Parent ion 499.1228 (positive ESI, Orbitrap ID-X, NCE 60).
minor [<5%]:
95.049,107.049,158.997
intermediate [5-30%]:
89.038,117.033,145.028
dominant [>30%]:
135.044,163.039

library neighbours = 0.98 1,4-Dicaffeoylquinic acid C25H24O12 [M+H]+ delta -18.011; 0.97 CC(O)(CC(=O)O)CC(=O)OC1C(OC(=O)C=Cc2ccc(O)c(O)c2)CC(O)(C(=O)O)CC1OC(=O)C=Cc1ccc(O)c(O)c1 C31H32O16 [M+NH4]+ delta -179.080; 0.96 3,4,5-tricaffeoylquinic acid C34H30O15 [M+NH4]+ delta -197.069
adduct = [M+H-H2O]+
candidate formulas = C25H24O12 (-1.3 ppm), C17H25ClF4N8S2 (-1.4 ppm), C20H23F6N2O5P (+2.3 ppm), C17H16F4N10O5 (+3.8 ppm); 283 CHNOPSFCl formulas within 5 ppm
formula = C25H24O12
fragments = 163.039 C9H7O3+, 145.028 C9H5O2+, 135.044 C8H7O2+
np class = Shikimates and Phenylpropanoids / Phenylpropanoids (C6-C3) / Cinnamic acids and derivatives
name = Dicaffeoylquinic acid
smiles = c1(O)cc(C=CC(=O)OC2CC(O)(C(=O)O)CC(OC(=O)C=Cc3ccc(O)c(O)c3)C2O)ccc1O
reported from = Ipomoea batatas, Solidago canadensis, among others
